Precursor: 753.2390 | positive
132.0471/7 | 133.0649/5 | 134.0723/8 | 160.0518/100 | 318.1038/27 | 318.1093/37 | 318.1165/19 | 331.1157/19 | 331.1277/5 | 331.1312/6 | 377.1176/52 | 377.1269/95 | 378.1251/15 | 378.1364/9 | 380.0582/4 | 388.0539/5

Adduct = [2M+H]+
Neutral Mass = 376.1172
Formula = C20H16N4O4
Precursor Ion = C40H33N8O8+
Fragments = 160.0518 C8H6N3O+; 134.0723 C7H8N3+
Rdbe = 15
Smiles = Cn1nnc2cc(C(=O)Nc3ccc(OCC(=O)O)c4ccccc34)ccc21
Instrument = Bruker timsTOF Pro 2
Collision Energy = 60 eV
Ccs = 259.2
